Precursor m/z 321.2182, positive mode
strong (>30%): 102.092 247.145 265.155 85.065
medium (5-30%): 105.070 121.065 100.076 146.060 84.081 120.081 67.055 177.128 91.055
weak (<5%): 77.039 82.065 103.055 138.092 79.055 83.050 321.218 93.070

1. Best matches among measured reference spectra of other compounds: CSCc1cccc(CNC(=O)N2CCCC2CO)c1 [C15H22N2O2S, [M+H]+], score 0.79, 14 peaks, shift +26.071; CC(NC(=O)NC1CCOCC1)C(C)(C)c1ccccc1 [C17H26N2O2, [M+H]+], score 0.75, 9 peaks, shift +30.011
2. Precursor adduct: [M+H]+
3. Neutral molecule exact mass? 320.2100
4. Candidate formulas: C15H29FN2O4 (-0.7 ppm), C18H28N2O3 (+2.9 ppm), C18H28F4 (-5.6 ppm), C23H28O (-9.7 ppm); 15 CHNOPSFCl formulas within 10 ppm
5. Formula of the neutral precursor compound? C18H28N2O3
6. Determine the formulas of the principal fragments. 265.155 C14H21N2O3+; 247.145 C14H19N2O2+; 102.092 C5H12NO+
7. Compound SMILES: CC(C)(C)OCc1cccc(CNC(=O)NCC2CCCO2)c1
8. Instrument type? Bruker timsTOF Pro 2
9. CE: 20/40/60 eV combined
10. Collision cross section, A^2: 179.2
